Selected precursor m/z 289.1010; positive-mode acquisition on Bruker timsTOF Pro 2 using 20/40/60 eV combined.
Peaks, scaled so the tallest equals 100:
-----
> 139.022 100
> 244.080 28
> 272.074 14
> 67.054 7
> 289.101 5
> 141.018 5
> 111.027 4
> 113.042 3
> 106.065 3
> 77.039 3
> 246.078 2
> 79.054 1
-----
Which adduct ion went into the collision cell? [M+H]+
List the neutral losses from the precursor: H3N (ammonia) to 272.074; CH3NO (formamide (or NH3 + CO)) to 244.080
Best-fit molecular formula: C15H16N2O2S
In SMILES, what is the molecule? Cc1cc(C(=O)Nc2ccc(CC(N)=O)cc2)sc1C
